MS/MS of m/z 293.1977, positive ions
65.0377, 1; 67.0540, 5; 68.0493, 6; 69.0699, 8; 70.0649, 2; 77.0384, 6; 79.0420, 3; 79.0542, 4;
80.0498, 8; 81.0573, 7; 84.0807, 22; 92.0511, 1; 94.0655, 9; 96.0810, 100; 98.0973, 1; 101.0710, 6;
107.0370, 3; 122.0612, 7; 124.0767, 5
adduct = [M+H]+
formula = C15H24N4O2
precursor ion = C15H25N4O2+
smiles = CNC(=O)CN1CCC(NCc2cccc(OC)n2)CC1
instrument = Bruker timsTOF Pro 2
collision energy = 60 eV
ccs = 169.5
